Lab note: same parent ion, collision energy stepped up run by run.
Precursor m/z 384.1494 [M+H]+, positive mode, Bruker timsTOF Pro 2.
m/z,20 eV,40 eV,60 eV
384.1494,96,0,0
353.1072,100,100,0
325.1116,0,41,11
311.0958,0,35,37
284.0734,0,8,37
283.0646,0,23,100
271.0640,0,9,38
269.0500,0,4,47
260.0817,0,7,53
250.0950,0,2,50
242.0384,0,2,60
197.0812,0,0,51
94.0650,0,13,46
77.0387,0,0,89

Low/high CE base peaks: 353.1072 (C18H17N4O2S+) / 283.0646 (C14H11N4OS+).
Which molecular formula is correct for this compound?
C19H21N5O2S
Annotation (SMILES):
n1(-c2ccccc2)nc2nc(SCC(=O)NC)n3c(c-2c1=O)CCCCC3
What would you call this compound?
N-methyl-2-({3-oxo-4-phenyl-4,5,7,9-tetraazatricyclo[7.5.0.0,2,6]tetradeca-1,5,7-trien-8-yl}sulfanyl)acetamide
